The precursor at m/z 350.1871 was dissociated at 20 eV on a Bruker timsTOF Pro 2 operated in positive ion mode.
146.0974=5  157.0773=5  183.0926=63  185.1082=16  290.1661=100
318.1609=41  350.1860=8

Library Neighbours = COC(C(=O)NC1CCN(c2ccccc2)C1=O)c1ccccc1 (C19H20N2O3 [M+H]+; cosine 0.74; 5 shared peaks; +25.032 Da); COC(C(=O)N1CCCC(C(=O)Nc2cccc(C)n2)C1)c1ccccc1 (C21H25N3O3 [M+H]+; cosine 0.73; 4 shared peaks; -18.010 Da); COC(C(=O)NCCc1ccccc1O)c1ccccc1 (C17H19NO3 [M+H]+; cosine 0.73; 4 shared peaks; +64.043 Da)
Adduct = [M+H]+
Formula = C21H23N3O2
Precursor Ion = C21H24N3O2+
Fragments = 318.1609 C20H20N3O+; 290.1661 C19H20N3+; 183.0926 C12H11N2+
Neutral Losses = CH4O (methanol) to 318.1609
Smiles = c1ccccc1C(OC)C(=O)NC1CCN(c2ccccc2C#N)CC1
